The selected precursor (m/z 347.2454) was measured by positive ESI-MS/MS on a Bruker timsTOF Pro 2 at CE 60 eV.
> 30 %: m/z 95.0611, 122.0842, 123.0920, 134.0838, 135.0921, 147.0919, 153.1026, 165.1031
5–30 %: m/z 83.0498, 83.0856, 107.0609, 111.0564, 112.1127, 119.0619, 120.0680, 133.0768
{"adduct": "[M+H]+", "fragments": "165.1031 C9H13N2O+; 153.1026 C8H13N2O+; 135.0921 C8H11N2+; 134.0838 C8H10N2+; 123.0920 C7H11N2+", "formula": "C19H30N4O2", "rdbe": "7", "smiles": "c1cn(C)c(C2OCCC2CNC(=O)C2CN(C3CCCCC3)C2)n1"}
